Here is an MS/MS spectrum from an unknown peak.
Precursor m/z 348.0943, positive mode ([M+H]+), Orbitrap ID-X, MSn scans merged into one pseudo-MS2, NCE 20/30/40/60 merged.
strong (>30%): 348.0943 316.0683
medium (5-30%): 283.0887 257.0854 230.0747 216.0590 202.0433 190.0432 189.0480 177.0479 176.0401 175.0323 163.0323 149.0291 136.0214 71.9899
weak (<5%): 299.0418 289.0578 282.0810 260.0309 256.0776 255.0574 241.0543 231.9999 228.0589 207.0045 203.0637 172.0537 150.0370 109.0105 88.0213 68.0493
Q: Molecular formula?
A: C15H17N5OS2
Q: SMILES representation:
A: COCc1nsc(N2CCN(c3nc4ccccc4s3)CC2)n1
